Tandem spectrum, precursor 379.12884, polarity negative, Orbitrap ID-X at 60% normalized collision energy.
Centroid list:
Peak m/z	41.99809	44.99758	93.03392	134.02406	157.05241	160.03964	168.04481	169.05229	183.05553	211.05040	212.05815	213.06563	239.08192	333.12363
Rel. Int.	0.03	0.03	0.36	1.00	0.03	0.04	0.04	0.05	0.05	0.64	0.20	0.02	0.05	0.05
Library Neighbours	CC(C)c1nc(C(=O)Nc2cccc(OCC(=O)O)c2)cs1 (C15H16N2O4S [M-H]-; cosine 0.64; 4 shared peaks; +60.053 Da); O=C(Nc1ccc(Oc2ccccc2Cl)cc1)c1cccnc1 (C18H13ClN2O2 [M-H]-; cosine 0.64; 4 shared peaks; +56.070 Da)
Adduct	[M+HCOO]-
Formula	C20H18N2O3
Rdbe	13
Smiles	N(C(=O)c1cccnc1)c1cccc(OCCOc2ccccc2)c1
